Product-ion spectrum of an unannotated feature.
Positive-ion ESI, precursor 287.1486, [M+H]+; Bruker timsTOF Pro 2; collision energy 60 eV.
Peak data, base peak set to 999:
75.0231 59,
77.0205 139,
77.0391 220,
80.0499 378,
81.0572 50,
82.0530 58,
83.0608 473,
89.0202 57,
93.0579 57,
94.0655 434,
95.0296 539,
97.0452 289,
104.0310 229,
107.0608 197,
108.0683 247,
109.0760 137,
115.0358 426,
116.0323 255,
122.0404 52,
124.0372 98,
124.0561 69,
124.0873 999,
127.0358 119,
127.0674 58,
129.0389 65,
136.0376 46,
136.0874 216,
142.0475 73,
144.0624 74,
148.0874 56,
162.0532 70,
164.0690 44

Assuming [M+H]+, what neutral mass results? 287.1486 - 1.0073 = 286.1413 Da.
The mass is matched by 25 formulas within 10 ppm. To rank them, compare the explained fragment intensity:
C13H17F3N4 +2.8 ppm, 96%
C8H15FN10O -0.4 ppm, 92%
C12H19FN4O3 -9.8 ppm, 74%
C10H18N6O4 +8.3 ppm, 67%
Peak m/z 104.0310 is consistent with C4H4F2N+, a subformula of C13H17F3N4 but not of C8H15FN10O.
Chosen: C13H17F3N4. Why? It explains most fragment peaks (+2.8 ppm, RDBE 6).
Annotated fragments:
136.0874 C7H10N3+, loss of C6H8F3N
124.0873 C6H10N3+, loss of C7H8F3N
116.0323 C5H4F2N+, loss of C8H14FN3
115.0358 C6H5F2+, loss of C7H13FN4
108.0683 C6H8N2+, loss of C7H10F3N2
104.0310 C4H4F2N+, loss of C9H14FN3
94.0655 C6H8N+, loss of C7H10F3N3
80.0499 C5H6N+, loss of C8H12F3N3
77.0391 C6H5+, loss of C7H13F3N4
Each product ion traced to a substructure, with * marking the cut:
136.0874 *CNc1cc(C)nc(C)n1
124.0873 *Nc1cc(C)nc(C)n1
108.0683 *c1cc(C)nc(C)n1
94.0655 *CC12CNCC1(*)C2
Final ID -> Cc1cc(NCC23CNCC2(C(F)(F)F)C3)nc(C)n1 | C13H17F3N4
